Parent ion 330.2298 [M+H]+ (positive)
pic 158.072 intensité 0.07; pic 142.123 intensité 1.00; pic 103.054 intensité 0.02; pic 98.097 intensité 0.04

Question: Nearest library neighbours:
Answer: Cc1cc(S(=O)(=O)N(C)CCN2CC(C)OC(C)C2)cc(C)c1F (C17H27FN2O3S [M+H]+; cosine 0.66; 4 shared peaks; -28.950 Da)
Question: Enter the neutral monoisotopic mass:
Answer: 329.2216
Question: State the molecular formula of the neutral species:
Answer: C18H27N5O
Question: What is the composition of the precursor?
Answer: C18H28N5O+
Question: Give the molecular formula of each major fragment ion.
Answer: 158.072 C9H8N3+, 142.123 C8H16NO+, 98.097 C6H12N+
Question: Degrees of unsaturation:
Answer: 8
Question: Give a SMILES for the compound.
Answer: CN(Cc1cnn(-c2ccccc2)n1)CC1CCN(CCO)CC1
Question: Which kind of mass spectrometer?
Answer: Bruker timsTOF Pro 2
Question: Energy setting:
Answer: 40 eV
Question: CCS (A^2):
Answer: 175.0
